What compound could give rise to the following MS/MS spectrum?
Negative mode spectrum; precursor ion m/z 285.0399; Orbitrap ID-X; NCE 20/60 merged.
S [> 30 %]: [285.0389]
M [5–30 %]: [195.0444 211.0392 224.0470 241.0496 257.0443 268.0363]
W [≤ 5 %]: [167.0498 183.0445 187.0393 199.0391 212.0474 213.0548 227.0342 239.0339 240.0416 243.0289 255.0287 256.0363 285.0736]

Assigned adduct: [M-H]-. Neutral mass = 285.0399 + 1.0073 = 286.0472 Da.
Of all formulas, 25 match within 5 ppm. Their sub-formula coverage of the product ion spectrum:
C13H12F2O3S -1.2 ppm, 73%
C7H11F5O6 -1.4 ppm, 84%
C15H10O6 -2.0 ppm, 100%
C7H12ClFN4O5 -3.0 ppm, 100%
Tie-break: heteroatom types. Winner C15H10O6 (-2.0 ppm, RDBE 11); runner-up C7H12ClFN4O5 needs more element kinds.
Can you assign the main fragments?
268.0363 C15H8O5-, loss of HO
257.0443 C14H9O5-, loss of carbon monoxide (CO)
241.0496 C14H9O4-, loss of CO2
224.0470 C14H8O3-, loss of CHO3
211.0392 C13H7O3-, loss of C2H2O3
Fragment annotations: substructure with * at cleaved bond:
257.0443 *c1cc(O)c2c(c1)C(=O)c1cc(O)cc(O)c1C2=O
Predicted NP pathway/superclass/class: Polyketides; Polycyclic aromatic polyketides
The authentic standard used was Citreorosein, C15H10O6, SMILES O=C1c2cc(O)cc(O)c2C(=O)c2c(O)cc(CO)cc21.
